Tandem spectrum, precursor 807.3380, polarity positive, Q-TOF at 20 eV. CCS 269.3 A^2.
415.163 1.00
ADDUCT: [2M+Na]+
NEUTRAL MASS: 392.1736
FORMULA: C23H24N2O4
FRAGMENTS: 415.163 C23H24N2NaO4+
